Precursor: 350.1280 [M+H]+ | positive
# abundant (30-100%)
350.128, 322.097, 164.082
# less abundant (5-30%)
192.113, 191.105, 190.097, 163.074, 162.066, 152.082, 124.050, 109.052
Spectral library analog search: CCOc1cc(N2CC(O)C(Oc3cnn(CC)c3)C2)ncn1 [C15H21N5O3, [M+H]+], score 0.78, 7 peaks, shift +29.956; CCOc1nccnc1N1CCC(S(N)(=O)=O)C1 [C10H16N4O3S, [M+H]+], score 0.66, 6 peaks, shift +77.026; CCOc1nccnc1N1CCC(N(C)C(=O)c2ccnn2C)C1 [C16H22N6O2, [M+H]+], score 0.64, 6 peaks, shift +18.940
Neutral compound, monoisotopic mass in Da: 349.1209
From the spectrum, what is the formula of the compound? C15H19N5O3S
Functional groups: sulfonamide, pyridine, pyrrolidine
Translate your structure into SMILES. CCOc1nccnc1N1CCC(NS(=O)(=O)c2cccnc2)C1
Proper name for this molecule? N-[1-(3-ETHOXYPYRAZIN-2-YL)PYRROLIDIN-3-YL]PYRIDINE-3-SULFONAMIDE
Which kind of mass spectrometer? Orbitrap ID-X
Energy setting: NCE 30
